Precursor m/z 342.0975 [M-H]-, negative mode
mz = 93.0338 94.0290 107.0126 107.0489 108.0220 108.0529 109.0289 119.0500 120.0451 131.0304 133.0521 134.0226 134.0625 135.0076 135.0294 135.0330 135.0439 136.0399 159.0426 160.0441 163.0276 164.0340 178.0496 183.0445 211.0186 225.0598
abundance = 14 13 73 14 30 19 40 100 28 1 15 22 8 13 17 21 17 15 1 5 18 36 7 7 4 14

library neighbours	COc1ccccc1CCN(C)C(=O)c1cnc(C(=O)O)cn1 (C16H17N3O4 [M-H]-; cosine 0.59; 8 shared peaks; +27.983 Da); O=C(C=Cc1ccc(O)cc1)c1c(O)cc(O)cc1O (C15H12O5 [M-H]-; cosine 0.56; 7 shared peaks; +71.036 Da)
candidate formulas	C18H17NO6 (-2.4 ppm), C12H15F2N7OS (+6.1 ppm), C13H17N3O8 (+9.4 ppm); 74 CHNOPSFCl formulas within 10 ppm
formula	C18H17NO6
fragments	164.0340 C8H6NO3-; 119.0500 C8H7O-; 109.0289 C6H5O2-; 108.0220 C6H4O2-; 107.0126 C6H3O2-
groups	carboxylic acid; amide; phenol; benzene ring
smiles	O=C(NC(Cc1ccc(O)cc1)C(=O)O)c1ccc2c(c1)OCCO2
instrument	Bruker timsTOF Pro 2
collision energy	60 eV
ccs	200.7
